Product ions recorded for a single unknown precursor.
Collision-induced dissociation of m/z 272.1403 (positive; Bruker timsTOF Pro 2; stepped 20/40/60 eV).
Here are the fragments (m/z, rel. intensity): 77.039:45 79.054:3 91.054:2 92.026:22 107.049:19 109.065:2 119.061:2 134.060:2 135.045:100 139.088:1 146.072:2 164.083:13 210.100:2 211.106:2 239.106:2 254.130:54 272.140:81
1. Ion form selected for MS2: [M+H]+
2. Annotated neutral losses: H2O (water) to 254.130
3. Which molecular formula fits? C15H17N3O2
4. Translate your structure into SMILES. COc1ccc(C(=O)Nc2[nH]nc(C3CC3)c2C)cc1
